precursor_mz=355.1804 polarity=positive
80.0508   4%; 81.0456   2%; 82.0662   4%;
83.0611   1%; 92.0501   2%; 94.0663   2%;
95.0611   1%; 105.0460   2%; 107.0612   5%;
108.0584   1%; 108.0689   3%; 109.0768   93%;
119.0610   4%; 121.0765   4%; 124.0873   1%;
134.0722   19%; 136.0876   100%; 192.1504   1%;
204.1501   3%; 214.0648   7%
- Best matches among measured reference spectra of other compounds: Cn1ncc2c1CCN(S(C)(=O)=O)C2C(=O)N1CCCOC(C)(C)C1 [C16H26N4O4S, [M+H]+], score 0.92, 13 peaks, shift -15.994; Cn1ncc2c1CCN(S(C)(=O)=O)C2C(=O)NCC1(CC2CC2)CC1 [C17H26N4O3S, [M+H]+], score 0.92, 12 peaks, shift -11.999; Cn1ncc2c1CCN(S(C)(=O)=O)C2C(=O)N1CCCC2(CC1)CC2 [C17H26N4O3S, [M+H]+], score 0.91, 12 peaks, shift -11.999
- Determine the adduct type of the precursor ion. [M+H]+
- Which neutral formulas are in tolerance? C16H26N4O3S (+1.6 ppm), C23H27ClO (-5.4 ppm), C15H25F3N2O4 (-9.9 ppm); 50 CHNOPSFCl formulas within 10 ppm
- Molecular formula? C16H26N4O3S
- Major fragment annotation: 136.0876 C7H10N3+; 134.0722 C7H8N3+; 109.0768 C6H9N2+
- What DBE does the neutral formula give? 6
- SMILES: C(=O)(NCCCC1CCC1)C1c2cnn(C)c2CCN1S(C)(=O)=O
- Best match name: N-(3-cyclobutylpropyl)-5-methanesulfonyl-1-methyl-1H,4H,5H,6H,7H-pyrazolo[4,3-c]pyridine-4-carboxamide
- Which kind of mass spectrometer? Bruker timsTOF Pro 2
- Energy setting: 60 eV
- Collision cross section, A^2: 192.6
